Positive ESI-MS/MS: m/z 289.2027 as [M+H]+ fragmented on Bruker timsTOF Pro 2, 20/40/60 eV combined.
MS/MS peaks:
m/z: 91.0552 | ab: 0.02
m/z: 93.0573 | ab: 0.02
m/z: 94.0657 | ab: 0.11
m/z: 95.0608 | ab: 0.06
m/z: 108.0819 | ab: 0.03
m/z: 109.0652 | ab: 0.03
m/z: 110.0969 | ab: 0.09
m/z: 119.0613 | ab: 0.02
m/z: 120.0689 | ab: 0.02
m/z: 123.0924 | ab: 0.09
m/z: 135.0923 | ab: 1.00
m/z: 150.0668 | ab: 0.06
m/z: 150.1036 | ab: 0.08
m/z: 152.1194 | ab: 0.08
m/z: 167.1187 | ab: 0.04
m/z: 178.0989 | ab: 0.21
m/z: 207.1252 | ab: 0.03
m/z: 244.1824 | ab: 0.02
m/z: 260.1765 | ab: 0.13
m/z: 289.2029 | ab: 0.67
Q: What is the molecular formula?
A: C16H24N4O
Q: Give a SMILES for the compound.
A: Cn1nc(C2CC2)cc1CNC(=O)C1NCC12CCCC2
